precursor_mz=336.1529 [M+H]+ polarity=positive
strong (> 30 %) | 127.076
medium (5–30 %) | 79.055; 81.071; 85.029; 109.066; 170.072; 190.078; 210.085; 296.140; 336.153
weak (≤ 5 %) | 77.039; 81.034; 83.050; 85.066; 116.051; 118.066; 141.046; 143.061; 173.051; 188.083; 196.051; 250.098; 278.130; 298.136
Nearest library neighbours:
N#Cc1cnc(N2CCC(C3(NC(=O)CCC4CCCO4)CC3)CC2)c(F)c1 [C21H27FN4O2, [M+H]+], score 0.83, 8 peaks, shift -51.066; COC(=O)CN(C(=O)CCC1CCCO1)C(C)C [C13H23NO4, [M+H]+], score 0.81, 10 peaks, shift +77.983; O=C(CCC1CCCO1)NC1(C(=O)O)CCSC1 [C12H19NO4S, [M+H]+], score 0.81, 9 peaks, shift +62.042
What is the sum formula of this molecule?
C17H19F2N3O2
Key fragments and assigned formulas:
296.140 C17H18N3O2+; 210.085 C10H10F2N3+; 196.051 C8H7FN3O2+; 190.078 C7H10F2N3O+; 170.072 C7H9FN3O+; 127.076 C7H11O2+; 85.029 C4H5O2+; 81.071 C6H9+
How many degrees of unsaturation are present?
9
Propose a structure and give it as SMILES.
O=C(CCC1CCCO1)Nc1cnn(-c2ccccc2)c1C(F)F
Instrument:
Bruker timsTOF Pro 2
Energy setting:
20/40/60 eV combined
CCS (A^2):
180.5
